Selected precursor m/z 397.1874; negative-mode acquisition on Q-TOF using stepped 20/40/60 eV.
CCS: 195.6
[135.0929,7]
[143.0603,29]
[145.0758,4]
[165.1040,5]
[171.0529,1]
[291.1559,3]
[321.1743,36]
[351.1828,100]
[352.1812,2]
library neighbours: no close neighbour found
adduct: [M+HCOO]-
formula: C20H24N4O2
fragments: 351.1828 C20H23N4O2-, 321.1743 C19H21N4O-, 165.1040 C9H13N2O-, 143.0603 C9H7N2-, 135.0929 C8H11N2-
neutral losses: CH2O2 (formic acid from the adduct) to 351.1828
groups: alcohol; benzene ring; pyridine; pyrazole
smiles: c1cccc2nc(NCC3CCOC3c3cnn(CC)c3)c(CO)cc12
